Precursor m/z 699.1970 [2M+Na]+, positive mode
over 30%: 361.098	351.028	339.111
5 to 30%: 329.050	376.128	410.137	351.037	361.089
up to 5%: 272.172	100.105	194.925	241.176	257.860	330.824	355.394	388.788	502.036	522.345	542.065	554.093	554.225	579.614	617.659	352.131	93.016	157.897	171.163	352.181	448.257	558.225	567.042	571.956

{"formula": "C14H18N4O4S", "smiles": "CC(C)(c1nnn(Cc2cccc3c2OCCO3)n1)S(C)(=O)=O", "name": "2-[(2,3-dihydro-1,4-benzodioxin-5-yl)methyl]-5-(2-methanesulfonylpropan-2-yl)-2H-1,2,3,4-tetrazole", "instrument": "Bruker timsTOF Pro 2", "collision_energy": "20 eV", "ccs": "237.0"}
